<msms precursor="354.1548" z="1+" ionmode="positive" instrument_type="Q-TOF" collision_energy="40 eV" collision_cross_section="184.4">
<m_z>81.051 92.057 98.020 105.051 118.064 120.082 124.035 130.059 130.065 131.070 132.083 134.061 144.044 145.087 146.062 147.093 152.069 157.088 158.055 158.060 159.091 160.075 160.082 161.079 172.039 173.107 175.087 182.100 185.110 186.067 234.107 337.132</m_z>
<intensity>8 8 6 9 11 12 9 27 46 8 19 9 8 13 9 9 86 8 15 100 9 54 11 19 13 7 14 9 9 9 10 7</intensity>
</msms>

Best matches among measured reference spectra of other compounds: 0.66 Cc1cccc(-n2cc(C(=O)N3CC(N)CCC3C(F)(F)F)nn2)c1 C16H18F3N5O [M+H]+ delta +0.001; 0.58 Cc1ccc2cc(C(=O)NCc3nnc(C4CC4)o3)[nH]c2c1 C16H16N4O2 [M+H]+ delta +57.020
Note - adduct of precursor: [M+H]+
Which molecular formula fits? C18H19N5O3
Give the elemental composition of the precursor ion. C18H20N5O3+
2D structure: COc1ccc2nc(O)c(C(=O)N3CCN(c4ncc[nH]4)CC3)cc2c1
